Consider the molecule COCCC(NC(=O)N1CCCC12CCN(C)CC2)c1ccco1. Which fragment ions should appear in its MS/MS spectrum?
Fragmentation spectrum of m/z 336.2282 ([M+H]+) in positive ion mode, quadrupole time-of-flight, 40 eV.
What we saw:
strong (>30%): 155.155 [C9H19N2+]
medium (5-30%): 81.034 [C5H5O+] 95.050 [C6H7O+] 95.086 [C7H11+] 109.066 [C7H9O+] 112.113 [C7H14N+] 138.128 [C9H16N+] 139.076 [C8H11O2+] 181.134 [C10H17N2O+]
weak (<5%): 70.066 [C4H8N+] 81.071 [C6H9+] 93.071 [C7H9+] 96.081 [C6H10N+] 107.050 [C7H7O+] 110.097 [C7H12N+] 124.113 [C8H14N+] 153.103 [C8H13N2O+] 153.140 [C9H17N2+]
Collision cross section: 178.9
